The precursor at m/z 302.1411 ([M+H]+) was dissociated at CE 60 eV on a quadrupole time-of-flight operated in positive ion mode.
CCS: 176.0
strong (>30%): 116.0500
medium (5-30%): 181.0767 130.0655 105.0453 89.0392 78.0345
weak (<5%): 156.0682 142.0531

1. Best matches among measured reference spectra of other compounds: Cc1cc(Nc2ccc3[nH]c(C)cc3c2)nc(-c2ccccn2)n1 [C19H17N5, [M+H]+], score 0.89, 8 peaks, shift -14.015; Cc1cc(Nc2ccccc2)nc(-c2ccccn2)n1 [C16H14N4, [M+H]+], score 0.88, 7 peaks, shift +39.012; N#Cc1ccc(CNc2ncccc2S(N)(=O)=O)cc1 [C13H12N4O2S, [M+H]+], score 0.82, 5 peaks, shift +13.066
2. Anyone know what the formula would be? C18H15N5
3. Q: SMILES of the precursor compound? Cc1cc(Nc2ccc3[nH]ccc3c2)nc(-c2ccccn2)n1
